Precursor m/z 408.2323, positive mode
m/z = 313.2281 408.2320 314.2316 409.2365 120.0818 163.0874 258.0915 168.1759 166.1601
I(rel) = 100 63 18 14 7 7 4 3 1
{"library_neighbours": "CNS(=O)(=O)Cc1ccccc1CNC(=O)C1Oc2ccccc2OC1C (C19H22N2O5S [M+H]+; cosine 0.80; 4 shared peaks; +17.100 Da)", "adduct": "[M+H]+", "neutral_mass": "407.2243", "candidate_formulas": "C21H33N3O3S (+1.9 ppm), C16H34ClN7OS (+4.0 ppm), C21H30FN3O4 (+7.3 ppm); 59 CHNOPSFCl formulas within 10 ppm", "formula": "C21H33N3O3S", "name": "3-({4-[(methylsulfamoyl)methyl]phenyl}methyl)-1-{spiro[5.5]undecan-3-yl}urea", "smiles": "CNS(=O)(=O)Cc1ccc(CNC(=O)NC2CCC3(CCCCC3)CC2)cc1", "instrument": "Bruker timsTOF Pro 2", "collision_energy": "20 eV", "ccs": "197.4"}
